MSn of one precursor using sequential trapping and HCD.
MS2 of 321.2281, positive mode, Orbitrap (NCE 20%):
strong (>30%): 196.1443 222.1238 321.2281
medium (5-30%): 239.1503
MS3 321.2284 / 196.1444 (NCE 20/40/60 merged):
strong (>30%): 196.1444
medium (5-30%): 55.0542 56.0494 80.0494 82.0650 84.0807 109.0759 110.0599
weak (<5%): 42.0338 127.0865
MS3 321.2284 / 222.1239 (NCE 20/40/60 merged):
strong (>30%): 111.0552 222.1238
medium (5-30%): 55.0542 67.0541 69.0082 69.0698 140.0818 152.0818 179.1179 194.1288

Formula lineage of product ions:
C17H29N4O2+, minus C7H11NO gives C10H18N3O+
C17H29N4O2+, minus C6H13N gives C11H16N3O2+
1. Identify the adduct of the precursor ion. [M+H]+
2. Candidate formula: C17H28N4O2
3. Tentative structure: C1(c2nnc(C(C)C)o2)CCN(C(=O)NC2CCCCC2)CC1
